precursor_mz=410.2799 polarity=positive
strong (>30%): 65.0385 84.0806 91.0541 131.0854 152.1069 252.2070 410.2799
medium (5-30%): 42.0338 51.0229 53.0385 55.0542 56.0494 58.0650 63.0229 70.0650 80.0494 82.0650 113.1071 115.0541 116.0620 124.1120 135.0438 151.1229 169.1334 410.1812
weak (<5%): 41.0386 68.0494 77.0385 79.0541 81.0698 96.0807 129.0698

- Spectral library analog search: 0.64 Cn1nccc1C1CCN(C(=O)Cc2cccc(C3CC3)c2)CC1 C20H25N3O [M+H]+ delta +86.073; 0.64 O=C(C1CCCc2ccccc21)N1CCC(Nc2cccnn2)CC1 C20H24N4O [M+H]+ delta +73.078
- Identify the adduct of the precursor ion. [M+H]+
- Anyone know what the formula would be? C25H35N3O2
- Any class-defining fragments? 91.0541 = benzyl/tropylium; 84.0806 = tetrahydropyridinium (piperidine type)
- Functional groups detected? amide; tertiary amine; benzene ring; piperidine; piperazine; alkyne
- Structure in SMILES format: CN1CCN(CC#CCOC2CCN(C(=O)C3CCCc4ccccc43)CC2)CC1
- Which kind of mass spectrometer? Orbitrap ID-X, MSn scans merged into one pseudo-MS2
- CE: stepped or merged NCE 20/40/45/60
